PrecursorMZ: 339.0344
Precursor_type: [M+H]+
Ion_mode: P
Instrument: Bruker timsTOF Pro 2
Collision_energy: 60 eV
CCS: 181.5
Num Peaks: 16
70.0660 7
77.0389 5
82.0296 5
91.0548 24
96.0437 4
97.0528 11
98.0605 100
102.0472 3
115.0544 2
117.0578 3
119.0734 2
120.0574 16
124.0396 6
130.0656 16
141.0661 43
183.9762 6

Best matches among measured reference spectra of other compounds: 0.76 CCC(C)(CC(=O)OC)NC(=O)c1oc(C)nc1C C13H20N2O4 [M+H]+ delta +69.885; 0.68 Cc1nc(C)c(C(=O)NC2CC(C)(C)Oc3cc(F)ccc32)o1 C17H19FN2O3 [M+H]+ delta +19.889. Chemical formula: C14H15BrN2O3. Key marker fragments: 91.0548 = benzyl/tropylium, 77.0389 = phenyl. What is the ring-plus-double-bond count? 8. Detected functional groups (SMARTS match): amide, alcohol, benzene ring, aryl bromide. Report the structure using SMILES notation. Cc1nc(C)c(C(=O)NC(CO)c2ccc(Br)cc2)o1. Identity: N-[1-(4-bromophenyl)-2-hydroxyethyl]-2,4-dimethyl-1,3-oxazole-5-carboxamide.
